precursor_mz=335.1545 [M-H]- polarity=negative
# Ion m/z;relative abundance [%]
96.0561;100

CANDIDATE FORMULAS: C16H24N4O2S (-0.7 ppm), C14H18F2N8 (-1.4 ppm), C18H25ClN2O2 (+3.9 ppm); 19 CHNOPSFCl formulas within 5 ppm
FORMULA: C16H24N4O2S
PRECURSOR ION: C16H23N4O2S-
FRAGMENTS: 96.0561 C4H6N3-
NAME: N-[2-(3,5-dimethyl-1H-1,2,4-triazol-1-yl)propyl]-2,4,6-trimethylbenzenesulfonamide
SMILES: C(NS(=O)(=O)c1c(C)cc(C)cc1C)C(C)n1nc(C)nc1C
INSTRUMENT: Orbitrap ID-X
COLLISION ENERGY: NCE 60%
